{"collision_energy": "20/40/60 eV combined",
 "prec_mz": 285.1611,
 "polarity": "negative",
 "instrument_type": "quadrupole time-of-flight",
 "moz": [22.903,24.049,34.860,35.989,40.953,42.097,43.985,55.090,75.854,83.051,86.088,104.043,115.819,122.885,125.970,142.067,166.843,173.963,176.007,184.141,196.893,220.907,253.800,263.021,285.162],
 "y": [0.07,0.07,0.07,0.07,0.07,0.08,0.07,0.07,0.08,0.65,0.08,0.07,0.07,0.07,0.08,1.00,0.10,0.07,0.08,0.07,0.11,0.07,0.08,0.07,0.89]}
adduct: [M-H]-
formula: C17H22N2O2
rdbe: 8
smiles: Cc1ccc2c(CC(=O)NCC3CCCC3O)c[nH]c2c1
